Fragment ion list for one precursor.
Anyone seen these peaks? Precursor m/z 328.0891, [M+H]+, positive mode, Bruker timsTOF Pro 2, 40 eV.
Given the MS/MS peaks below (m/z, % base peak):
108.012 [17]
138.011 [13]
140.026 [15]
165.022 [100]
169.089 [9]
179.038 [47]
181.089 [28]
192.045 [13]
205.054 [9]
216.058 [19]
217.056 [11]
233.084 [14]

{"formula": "C14H18ClN3O2S", "rdbe": "7", "smiles": "O=S(C)(=O)NCC1CCCN(c2c(Cl)cccc2C#N)C1"}
